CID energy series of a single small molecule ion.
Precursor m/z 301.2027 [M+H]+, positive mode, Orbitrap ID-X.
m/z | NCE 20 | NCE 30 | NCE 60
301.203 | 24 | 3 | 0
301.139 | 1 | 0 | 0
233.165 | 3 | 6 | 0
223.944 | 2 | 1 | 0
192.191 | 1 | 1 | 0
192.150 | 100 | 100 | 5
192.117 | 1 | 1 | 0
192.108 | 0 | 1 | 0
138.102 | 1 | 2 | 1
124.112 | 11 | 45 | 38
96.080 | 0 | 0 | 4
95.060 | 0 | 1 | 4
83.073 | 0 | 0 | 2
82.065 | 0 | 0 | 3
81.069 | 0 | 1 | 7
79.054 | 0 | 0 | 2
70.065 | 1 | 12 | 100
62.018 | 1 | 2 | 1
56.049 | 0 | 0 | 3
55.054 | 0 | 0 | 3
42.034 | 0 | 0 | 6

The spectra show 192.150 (C11H18N3+) as the strongest signal at low energy, with 70.065 (C4H8N+) taking its place at high energy.
1. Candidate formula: C17H24N4O
2. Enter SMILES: C(CN1CCCC(COc2cccc(C)n2)C1)n1cccn1
3. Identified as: 2-methyl-6-({1-[2-(1H-pyrazol-1-yl)ethyl]piperidin-3-yl}methoxy)pyridine
